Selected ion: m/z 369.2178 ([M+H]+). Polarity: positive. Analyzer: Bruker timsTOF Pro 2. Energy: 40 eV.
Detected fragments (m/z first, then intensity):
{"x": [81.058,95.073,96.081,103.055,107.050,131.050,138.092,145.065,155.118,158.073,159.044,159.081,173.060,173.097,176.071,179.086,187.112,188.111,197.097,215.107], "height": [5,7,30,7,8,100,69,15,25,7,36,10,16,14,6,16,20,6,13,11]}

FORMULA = C22H28N2O3
SMILES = Cc1noc(C)c1C(C)CNC(=O)C1CC12CC(C)(C)Oc1ccccc12
